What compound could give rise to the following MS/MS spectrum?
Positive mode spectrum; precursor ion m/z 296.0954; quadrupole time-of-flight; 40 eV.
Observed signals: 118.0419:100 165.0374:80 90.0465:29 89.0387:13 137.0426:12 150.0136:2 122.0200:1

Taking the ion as [M+H]+, the neutral mass is 296.0954 - 1.0073 = 295.0881 Da.
Accurate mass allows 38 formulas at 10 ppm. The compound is C14H17NO4S (+1.0 ppm, 7 rings plus double bonds).
Reading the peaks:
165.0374 C9H9OS+, loss of C5H9NO3
137.0426 C8H9S+, loss of C6H9NO4
118.0419 C8H6O+, loss of C6H12NO3S
90.0465 C7H6+, loss of C7H12NO4S
89.0387 C7H5+, loss of C7H13NO4S
Cleaved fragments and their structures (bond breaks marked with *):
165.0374 *C(=O)c1ccc(CSC)cc1
137.0426 *c1ccc(CSC)cc1
118.0419 *Cc1ccc(C(*)=O)cc1
90.0465 *Cc1ccc(*)cc1
Top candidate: 4-{4-[(methylsulfanyl)methyl]benzoyl}morpholine-2-carboxylic acid, C14H17NO4S, SMILES CSCc1ccc(C(=O)N2CCOC(C(=O)O)C2)cc1
